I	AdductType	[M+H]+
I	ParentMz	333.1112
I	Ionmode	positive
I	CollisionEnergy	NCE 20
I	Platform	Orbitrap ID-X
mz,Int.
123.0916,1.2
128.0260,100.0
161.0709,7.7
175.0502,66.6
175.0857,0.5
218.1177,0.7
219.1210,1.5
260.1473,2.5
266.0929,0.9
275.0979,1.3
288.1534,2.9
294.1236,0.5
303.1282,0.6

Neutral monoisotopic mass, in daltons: 332.1040
Formula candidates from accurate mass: C16H17ClN4O2 (-0.2 ppm), C12H26FO3PS2 (-1.7 ppm), C14H13FN6O3 (+1.8 ppm), C11H17ClF4N4O (+3.7 ppm), C13H23ClF2O3S (+4.4 ppm); 40 CHNOPSFCl formulas within 5 ppm
Based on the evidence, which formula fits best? C16H17ClN4O2
Formula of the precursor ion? C16H18ClN4O2+
Give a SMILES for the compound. CN(Cc1cc(Cl)cn1C)C(=O)c1ccc2[nH]c(=O)n(C)c2c1
